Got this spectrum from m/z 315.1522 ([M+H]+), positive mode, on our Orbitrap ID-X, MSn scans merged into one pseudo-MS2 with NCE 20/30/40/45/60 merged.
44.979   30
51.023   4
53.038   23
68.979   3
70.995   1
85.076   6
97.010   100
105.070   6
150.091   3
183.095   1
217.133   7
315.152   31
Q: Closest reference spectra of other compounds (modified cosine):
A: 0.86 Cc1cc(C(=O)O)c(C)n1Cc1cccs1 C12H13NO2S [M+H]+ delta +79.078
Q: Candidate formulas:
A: C17H24ClFO2 (+0.1 ppm), C18H22N2OS (-1.1 ppm), C12H21F3N2O4 (-1.3 ppm), C20H23ClO (+3.8 ppm), C11H19FN8S (+3.8 ppm); 18 CHNOPSFCl formulas within 5 ppm
Q: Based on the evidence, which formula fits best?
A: C18H22N2OS
Q: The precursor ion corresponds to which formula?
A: C18H23N2OS+
Q: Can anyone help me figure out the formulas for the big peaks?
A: 217.133 C13H17N2O+, 105.070 C8H9+, 97.010 C5H5S+, 85.076 C4H9N2+, 53.038 C4H5+
Q: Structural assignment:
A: Cc1cccc(CC(=O)NC2CCN(Cc3ccsc3)C2)c1
